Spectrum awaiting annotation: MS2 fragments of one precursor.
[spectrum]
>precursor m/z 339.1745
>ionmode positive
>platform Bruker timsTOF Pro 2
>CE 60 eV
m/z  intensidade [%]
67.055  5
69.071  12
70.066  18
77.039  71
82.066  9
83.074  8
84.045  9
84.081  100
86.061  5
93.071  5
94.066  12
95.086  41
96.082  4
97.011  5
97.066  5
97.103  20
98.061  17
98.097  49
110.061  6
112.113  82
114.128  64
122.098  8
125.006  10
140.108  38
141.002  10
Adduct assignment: [M+H]+. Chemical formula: C17H26N2O3S. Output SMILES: CCC1CCCN(C(=O)NCCCS(=O)(=O)c2ccccc2)C1.
